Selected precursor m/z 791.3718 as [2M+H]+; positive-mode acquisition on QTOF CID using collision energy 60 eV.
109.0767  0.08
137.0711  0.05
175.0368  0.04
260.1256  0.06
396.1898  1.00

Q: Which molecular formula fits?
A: C20H24F3N3O2
Q: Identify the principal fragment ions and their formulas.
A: 396.1898 C20H25F3N3O2+; 260.1256 C13H17F3NO+; 137.0711 C7H9N2O+
Q: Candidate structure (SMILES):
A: Cc1n[nH]c(C)c1CC(=O)N1CCCC1(C)Cc1ccc(OC(F)(F)F)cc1
